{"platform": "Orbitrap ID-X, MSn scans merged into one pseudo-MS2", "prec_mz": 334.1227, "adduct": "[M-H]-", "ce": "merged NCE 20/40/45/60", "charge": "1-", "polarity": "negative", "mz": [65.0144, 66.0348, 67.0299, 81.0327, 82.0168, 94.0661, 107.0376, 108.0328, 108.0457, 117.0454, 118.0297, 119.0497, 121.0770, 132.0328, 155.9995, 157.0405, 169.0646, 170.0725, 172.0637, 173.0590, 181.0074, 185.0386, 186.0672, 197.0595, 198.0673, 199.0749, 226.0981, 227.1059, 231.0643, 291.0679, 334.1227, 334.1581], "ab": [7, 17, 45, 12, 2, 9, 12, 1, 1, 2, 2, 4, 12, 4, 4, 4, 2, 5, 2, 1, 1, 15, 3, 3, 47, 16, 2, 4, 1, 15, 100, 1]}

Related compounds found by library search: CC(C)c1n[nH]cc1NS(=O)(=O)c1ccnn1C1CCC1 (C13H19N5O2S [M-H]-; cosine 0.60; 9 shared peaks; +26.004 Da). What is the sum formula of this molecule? C16H21N3O3S. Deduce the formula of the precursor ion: C16H20N3O3S-. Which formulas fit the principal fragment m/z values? 291.0679 C13H13N3O3S-; 185.0386 C7H9N2O2S-; 121.0770 C7H9N2-; 107.0376 C6H5NO-; 67.0299 C3H3N2-. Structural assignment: CC(C)Oc1ccccc1NS(=O)(=O)c1ccnn1C1CCC1.
